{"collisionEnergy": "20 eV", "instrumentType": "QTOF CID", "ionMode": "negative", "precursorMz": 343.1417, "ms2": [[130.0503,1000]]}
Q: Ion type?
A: [M-H]-
Q: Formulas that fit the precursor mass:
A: C17H20N4O4 (+1.5 ppm), C13H28O8S (-4.4 ppm), C14H26F2O5S (+6.0 ppm); 63 CHNOPSFCl formulas within 10 ppm
Q: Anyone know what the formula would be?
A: C17H20N4O4
Q: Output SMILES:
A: CCc1c(NC(=O)N2CCOC(C(=O)O)C2)cnn1-c1ccccc1
